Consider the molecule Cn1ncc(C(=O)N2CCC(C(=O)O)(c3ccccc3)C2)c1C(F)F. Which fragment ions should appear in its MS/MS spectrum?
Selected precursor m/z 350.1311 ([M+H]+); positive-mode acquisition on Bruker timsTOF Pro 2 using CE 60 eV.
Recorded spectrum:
- Low abundance (below 5%): 91.055
- Less abundant (5-30%): 141.046,139.031,109.040,119.024,131.042,120.056
- Abundant (above 30% of base peak): 159.037
